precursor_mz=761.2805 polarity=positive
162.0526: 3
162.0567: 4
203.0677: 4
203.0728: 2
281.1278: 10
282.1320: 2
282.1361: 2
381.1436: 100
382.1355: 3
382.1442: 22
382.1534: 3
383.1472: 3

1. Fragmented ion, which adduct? [2M+H]+
2. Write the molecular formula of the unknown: C19H19F3N2O3
3. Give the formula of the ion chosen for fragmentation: C38H39F6N4O6+
4. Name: 4-acetamido-N-({4-[(2,2,2-trifluoroethoxy)methyl]phenyl}methyl)benzamide
5. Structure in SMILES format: CC(=O)Nc1ccc(C(=O)NCc2ccc(COCC(F)(F)F)cc2)cc1
6. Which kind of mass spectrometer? Bruker timsTOF Pro 2
7. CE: 40 eV
8. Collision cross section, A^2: 263.5
